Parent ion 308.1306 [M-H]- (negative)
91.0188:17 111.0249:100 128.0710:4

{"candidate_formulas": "C16H20FNO4 (+0.8 ppm), C13H25Cl2N3O (+1.3 ppm), C13H21F2NO5 (-2.9 ppm), C9H17F6N5 (-3.0 ppm), C11H23N3O5S (+6.6 ppm); 30 CHNOPSFCl formulas within 10 ppm", "formula": "C16H20FNO4", "rdbe": "7", "smiles": "CC1(C(=O)O)CCN(C(=O)CCCOc2ccc(F)cc2)C1", "instrument": "Bruker timsTOF Pro 2", "collision_energy": "60 eV", "ccs": "172.2"}
